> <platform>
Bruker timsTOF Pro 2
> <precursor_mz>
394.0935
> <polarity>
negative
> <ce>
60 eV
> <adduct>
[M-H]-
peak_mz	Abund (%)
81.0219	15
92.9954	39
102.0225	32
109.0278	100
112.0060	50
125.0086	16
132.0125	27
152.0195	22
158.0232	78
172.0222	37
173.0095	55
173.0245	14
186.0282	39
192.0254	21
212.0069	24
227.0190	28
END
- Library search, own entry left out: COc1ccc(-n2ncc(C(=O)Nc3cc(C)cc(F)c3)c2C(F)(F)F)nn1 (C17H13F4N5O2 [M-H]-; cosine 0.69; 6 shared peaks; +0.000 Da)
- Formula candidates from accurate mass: C17H13F4N5O2 (+0.6 ppm), C9H17F4N7O4S (+2.3 ppm), C16H27Cl2N3S2 (-4.0 ppm), C19H20ClF2N3S (-6.8 ppm), C20H10FN9 (-9.0 ppm); 162 CHNOPSFCl formulas within 10 ppm
- What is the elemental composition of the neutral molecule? C17H13F4N5O2
- What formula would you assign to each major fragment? 227.0190 C8H2F3N4O-, 212.0069 C8HF3N3O-
- Which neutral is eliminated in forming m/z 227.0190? C9H10FNO
- Best-matching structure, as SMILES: COc1ccc(-n2ncc(C(=O)Nc3cccc(F)c3C)c2C(F)(F)F)nn1
- Annotated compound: N-(3-fluoro-2-methylphenyl)-1-(6-methoxypyridazin-3-yl)-5-(trifluoromethyl)-1H-pyrazole-4-carboxamide
